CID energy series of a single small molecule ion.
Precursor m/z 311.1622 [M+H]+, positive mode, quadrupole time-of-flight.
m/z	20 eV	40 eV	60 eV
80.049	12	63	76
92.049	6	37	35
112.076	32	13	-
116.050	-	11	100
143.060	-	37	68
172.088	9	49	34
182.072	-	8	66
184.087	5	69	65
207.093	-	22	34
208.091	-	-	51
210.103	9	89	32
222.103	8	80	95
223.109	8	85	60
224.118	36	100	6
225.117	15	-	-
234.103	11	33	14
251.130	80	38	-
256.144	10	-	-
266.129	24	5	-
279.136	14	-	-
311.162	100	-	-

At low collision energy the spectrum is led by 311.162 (C16H19N6O+); at high energy, 116.050 (C8H6N+) takes over.
{"formula": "C16H18N6O", "smiles": "COC1CN(c2nc3c(cc2C#N)CCC3)CC1c1c[nH]nn1", "name": "2-[(3S,4S)-3-methoxy-4-(1H-1,2,3-triazol-4-yl)pyrrolidin-1-yl]-5H,6H,7H-cyclopenta[b]pyridine-3-carbonitrile"}
